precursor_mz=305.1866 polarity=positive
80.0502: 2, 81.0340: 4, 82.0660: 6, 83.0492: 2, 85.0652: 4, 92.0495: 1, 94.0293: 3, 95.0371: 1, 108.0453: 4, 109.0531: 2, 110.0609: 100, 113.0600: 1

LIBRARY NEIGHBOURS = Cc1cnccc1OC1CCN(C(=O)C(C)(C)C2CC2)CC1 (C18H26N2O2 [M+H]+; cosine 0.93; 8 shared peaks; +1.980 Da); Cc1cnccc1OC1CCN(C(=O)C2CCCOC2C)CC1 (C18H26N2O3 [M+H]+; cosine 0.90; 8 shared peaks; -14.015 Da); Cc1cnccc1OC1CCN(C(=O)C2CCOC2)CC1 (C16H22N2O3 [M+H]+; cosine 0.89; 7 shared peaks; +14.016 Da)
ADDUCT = [M+H]+
FORMULA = C17H24N2O3
FRAGMENTS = 110.0609 C6H8NO+, 108.0453 C6H6NO+, 85.0652 C5H9O+, 82.0660 C5H8N+, 81.0340 C5H5O+
SMILES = COCC1(C(=O)N2CCC(Oc3ccncc3C)CC2)CC1
INSTRUMENT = Bruker timsTOF Pro 2
COLLISION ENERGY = 60 eV
CCS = 180.6
